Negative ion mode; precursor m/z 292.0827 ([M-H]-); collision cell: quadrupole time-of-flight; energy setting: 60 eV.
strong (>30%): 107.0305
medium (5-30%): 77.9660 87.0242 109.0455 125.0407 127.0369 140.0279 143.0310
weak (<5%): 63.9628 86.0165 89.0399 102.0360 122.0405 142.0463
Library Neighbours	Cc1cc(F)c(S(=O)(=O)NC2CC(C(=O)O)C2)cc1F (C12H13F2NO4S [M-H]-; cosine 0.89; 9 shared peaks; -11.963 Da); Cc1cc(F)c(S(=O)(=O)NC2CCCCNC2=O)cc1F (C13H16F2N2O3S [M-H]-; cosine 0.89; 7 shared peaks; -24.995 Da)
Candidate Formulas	C12H17F2NO3S (+0.9 ppm), C12H15ClF3N3 (-2.3 ppm), C15H11N5O2 (-4.4 ppm); 35 CHNOPSFCl formulas within 10 ppm
Formula	C12H17F2NO3S
Fragments	127.0369 C7H5F2-; 107.0305 C7H4F-; 77.9660 NO2S-
Smiles	Cc1cc(F)c(S(=O)(=O)NC(CO)C(C)C)cc1F
Name	2,5-difluoro-N-[(2S)-1-hydroxy-3-methylbutan-2-yl]-4-methylbenzene-1-sulfonamide
